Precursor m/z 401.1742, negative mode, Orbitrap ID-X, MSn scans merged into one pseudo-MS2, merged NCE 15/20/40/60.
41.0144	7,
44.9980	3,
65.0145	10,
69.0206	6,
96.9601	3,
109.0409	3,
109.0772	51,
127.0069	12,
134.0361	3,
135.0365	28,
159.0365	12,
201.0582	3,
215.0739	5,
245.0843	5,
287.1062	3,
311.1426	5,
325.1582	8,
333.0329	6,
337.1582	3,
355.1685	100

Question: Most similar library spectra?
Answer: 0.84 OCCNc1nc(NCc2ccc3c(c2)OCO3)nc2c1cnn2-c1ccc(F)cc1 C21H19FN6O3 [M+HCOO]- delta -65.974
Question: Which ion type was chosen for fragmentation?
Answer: [M+HCOO]-
Question: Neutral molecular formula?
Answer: C18H21FN6O
Question: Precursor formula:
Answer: C19H22FN6O3-
Question: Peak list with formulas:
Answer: 355.1685 C18H20FN6O-; 337.1582 C18H18FN6-; 325.1582 C17H18FN6-; 311.1426 C16H16FN6-; 215.0739 C11H8FN4-
Question: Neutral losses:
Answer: CH2O2 (formic acid from the adduct) to 355.1685
Question: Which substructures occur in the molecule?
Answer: alcohol; benzene ring; pyrazole; pyrimidine; aryl fluoride
Question: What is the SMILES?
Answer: OCCNc1nc(NC2CCCC2)nc2c1cnn2-c1ccc(F)cc1
